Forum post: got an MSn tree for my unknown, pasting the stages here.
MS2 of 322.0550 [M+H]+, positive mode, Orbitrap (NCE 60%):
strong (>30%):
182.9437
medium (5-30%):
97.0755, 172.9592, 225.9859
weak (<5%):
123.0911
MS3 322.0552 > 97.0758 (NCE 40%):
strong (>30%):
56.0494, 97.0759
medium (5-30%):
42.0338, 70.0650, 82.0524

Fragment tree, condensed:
C14H17BrN3O+ -(C9H8BrNO)-> C5H9N2+
{"formula": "C14H16BrN3O", "name": "3-bromo-N-[2-(3,5-dimethyl-1H-pyrazol-1-yl)ethyl]benzamide", "smiles": "Cc1cc(C)n(CCNC(=O)c2cccc(Br)c2)n1"}
